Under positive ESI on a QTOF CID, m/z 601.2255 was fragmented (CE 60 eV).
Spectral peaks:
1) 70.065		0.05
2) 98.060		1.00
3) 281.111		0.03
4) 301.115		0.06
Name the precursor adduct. [2M+H]+. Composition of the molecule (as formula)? C14H15F3N2O2. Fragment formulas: 98.060 C5H8NO+, 70.065 C4H8N+. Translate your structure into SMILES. Cc1c(NC(=O)C2CCCC(=O)N2)cccc1C(F)(F)F.
